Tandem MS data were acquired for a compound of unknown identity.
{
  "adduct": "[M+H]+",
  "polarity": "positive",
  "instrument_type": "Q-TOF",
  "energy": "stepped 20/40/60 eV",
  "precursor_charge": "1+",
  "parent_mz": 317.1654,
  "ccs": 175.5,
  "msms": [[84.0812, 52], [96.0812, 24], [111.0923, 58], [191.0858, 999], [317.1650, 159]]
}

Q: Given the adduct [M+H]+, what is the neutral mass? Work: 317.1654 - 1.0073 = 316.1581 Da.
35 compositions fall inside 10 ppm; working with C13H24N4O3S (+3.8 ppm; RDBE 4).
Product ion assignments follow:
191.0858 C7H15N2O2S+, loss of C6H10N2O
111.0923 C6H11N2+, loss of C7H14N2O3S
84.0812 C5H10N+, loss of C8H15N3O3S; tetrahydropyridinium (piperidine type)
Answer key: N-{1-[(5-tert-butyl-1,2,4-oxadiazol-3-yl)methyl]piperidin-3-yl}methanesulfonamide (C13H24N4O3S); SMILES CC(C)(C)c1nc(CN2CCCC(NS(C)(=O)=O)C2)no1
